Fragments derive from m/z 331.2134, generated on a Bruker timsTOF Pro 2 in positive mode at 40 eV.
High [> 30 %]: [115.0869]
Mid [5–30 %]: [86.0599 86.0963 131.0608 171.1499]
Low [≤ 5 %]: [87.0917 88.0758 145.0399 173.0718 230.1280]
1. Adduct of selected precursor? [M+H]+
2. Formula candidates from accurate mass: C11H26N10S (-0.4 ppm), C18H26N4O2 (+1.7 ppm), C17H31ClN2O2 (-3.9 ppm), C12H28F2N4O4 (-5.3 ppm), C17H30O6 (+5.7 ppm); 20 CHNOPSFCl formulas within 10 ppm
3. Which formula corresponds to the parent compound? C18H26N4O2
4. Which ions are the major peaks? 171.1499 C9H19N2O+; 131.0608 C8H7N2+; 115.0869 C5H11N2O+; 86.0963 C5H12N+; 86.0599 C4H8NO+
5. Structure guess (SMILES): CCN(CCc1nc(-c2ccccc2)no1)CC(=O)NC(C)(C)C
